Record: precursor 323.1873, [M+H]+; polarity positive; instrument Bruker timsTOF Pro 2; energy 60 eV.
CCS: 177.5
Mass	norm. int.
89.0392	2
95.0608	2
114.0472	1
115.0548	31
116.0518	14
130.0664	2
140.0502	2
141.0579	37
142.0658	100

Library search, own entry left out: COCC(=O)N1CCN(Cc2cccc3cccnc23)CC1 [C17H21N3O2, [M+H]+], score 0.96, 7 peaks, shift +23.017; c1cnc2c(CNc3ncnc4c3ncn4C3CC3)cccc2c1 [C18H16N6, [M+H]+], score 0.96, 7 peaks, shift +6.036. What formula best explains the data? C19H22N4O. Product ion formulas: 142.0658 C10H8N+, 141.0579 C10H7N+, 116.0518 C8H6N+. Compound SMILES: N(Cc1ccc2ncccc2c1)C1CCCOC1c1cnn(C)c1. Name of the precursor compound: (2R,3S)-2-(1-methyl-1H-pyrazol-4-yl)-N-[(quinolin-6-yl)methyl]oxan-3-amine.
